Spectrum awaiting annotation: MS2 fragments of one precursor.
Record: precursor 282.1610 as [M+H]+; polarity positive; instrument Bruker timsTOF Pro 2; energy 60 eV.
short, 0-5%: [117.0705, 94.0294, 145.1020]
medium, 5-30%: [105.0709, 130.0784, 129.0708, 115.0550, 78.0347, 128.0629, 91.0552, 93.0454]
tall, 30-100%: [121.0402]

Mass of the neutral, [M+H]+ basis: 282.1610 - 1.0073 = 281.1537 Da
Neutral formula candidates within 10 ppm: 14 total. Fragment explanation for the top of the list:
C14H20FN3O2 -0.8 ppm, 100%
C15H24NO2P -2.6 ppm, 48%
C17H19N3O +3.2 ppm, 100%
C10H16FN9 +8.7 ppm, 49%
C14H23N3OS -8.7 ppm, 100%
Tied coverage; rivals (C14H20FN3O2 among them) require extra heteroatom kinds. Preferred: C17H19N3O, +3.2 ppm, RDBE 10.
Fragments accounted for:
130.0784 C10H10+, loss of C7H10N3O
129.0708 C10H9+, loss of C7H11N3O
128.0629 C10H8+, loss of C7H12N3O
121.0402 C6H5N2O+, loss of C11H15N
115.0550 C9H7+, loss of C8H13N3O
105.0709 C8H9+, loss of C9H11N3O
78.0347 C5H4N+, loss of C12H16N2O
Likely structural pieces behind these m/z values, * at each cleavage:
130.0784 *CCC(*)c1cccc(C)c1
129.0708 *CCC(*)c1cccc(C)c1
121.0402 *C(=O)Nc1cccnc1
115.0550 *CC(*)c1cccc(C)c1
Here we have 2-(3-methylphenyl)-N-(pyridin-3-yl)pyrrolidine-1-carboxamide, C17H19N3O, whose SMILES is c1(NC(=O)N2CCCC2c2cccc(C)c2)cccnc1.
